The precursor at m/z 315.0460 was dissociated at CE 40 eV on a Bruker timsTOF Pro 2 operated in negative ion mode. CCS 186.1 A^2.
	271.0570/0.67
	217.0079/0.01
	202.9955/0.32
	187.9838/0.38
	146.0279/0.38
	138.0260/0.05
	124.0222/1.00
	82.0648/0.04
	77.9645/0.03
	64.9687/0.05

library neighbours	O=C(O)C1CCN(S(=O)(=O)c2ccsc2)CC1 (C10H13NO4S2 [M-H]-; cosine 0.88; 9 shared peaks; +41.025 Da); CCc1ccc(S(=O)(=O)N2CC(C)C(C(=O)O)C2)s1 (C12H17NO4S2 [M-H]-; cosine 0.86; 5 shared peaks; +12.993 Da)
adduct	[M-H]-
neutral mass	316.0551
candidate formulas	C9H18Cl2N4O2S (+1.7 ppm), C10H18FO6PS (-4.1 ppm), C12H16N2O4S2 (-5.9 ppm), C18H8F4O (+6.8 ppm), C17H13ClO4 (+9.6 ppm); 79 CHNOPSFCl formulas within 10 ppm
formula	C12H16N2O4S2
neutral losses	CO2 (carbon dioxide) to 271.0570
groups	carboxylic acid; sulfonamide; piperidine; thiazole
smiles	O=C(O)C1CCCN(S(=O)(=O)c2cnc(C3CC3)s2)C1
